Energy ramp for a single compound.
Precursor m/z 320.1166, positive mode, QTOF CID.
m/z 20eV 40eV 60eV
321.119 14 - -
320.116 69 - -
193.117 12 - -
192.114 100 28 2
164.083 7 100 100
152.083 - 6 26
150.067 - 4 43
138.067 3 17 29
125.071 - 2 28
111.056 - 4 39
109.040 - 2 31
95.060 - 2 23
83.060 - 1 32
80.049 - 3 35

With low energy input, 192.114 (C10H14N3O+) is the prominent product ion; with high energy input, 164.083 (C8H10N3O+) is.
In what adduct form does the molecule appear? [M+H]+. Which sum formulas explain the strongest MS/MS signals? 192.114 C10H14N3O+, 164.083 C8H10N3O+, 152.083 C7H10N3O+, 150.067 C7H8N3O+, 138.067 C6H8N3O+, 111.056 C5H7N2O+, 109.040 C5H5N2O+, 83.060 C4H7N2+. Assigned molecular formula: C16H18ClN3O2. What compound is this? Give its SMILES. Cn1ccnc(N2CCCC(Oc3ccccc3Cl)C2)c1=O. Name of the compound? 3-[3-(2-chlorophenoxy)piperidin-1-yl]-1-methyl-1,2-dihydropyrazin-2-one.
